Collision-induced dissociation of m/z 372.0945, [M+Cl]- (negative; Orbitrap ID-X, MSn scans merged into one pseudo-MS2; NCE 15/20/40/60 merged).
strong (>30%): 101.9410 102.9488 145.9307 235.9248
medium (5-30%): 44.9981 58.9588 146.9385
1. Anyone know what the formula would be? C19H19N3OS
2. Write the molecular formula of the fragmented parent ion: C19H19ClN3OS-
